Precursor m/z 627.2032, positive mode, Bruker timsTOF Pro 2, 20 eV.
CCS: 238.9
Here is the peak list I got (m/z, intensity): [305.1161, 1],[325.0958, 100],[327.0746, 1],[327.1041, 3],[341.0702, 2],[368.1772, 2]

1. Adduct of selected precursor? [2M+Na]+
2. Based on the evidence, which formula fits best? C16H15FN2O3
3. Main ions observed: 325.0958 C16H15FN2NaO3+
